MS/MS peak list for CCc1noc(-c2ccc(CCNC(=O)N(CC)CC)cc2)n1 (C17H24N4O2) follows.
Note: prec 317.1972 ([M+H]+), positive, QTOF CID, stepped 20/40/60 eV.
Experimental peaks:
Mass       Int.
74.097     100.0
317.198    58.8
131.050    54.6
103.055    37.1
100.076    36.8
201.103    23.7
174.056    10.3
77.039     8.9
72.045     8.2
91.055     6.0
244.108    5.8
147.081    3.8
Ion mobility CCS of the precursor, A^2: 180.0
